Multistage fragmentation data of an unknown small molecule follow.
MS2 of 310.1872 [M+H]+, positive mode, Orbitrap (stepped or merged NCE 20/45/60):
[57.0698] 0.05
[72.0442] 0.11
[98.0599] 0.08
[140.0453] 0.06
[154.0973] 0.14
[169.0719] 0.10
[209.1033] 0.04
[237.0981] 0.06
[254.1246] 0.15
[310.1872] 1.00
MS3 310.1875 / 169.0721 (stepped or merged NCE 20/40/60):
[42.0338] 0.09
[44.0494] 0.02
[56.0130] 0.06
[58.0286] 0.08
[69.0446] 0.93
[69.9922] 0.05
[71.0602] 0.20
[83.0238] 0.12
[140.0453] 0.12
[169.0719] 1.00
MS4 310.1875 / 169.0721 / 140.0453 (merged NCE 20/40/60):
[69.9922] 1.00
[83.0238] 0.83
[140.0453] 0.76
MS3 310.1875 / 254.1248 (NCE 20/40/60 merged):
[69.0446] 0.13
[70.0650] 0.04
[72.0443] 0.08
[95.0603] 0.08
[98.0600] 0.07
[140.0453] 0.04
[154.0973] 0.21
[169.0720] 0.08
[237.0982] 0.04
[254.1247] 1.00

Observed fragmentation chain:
C14H24N5O3+, minus C8H15NO gives C6H9N4O2+, minus CH3N gives C5H6N3O2+
C14H24N5O3+, minus C4H8 gives C10H16N5O3+
formula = C14H23N5O3
smiles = COc1nc(OC)nc(N2CCC(C(=O)NC(C)(C)C)C2)n1
